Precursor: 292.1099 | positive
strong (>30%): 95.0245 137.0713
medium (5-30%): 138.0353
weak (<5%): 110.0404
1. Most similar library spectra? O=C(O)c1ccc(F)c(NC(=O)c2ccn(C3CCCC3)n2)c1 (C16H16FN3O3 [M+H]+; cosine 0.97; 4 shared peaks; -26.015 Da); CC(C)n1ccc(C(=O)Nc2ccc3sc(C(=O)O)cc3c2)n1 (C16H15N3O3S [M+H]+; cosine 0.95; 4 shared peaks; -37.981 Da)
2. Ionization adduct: [M+H]+
3. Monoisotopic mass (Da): 291.1019
4. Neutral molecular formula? C14H14FN3O3
5. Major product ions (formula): 138.0353 C7H5FNO+; 137.0713 C7H9N2O+; 95.0245 C4H3N2O+
6. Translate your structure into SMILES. CC(C)n1ccc(C(=O)Nc2cc(C(=O)O)ccc2F)n1
7. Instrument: Bruker timsTOF Pro 2
8. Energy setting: stepped 20/40/60 eV
9. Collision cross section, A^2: 167.9
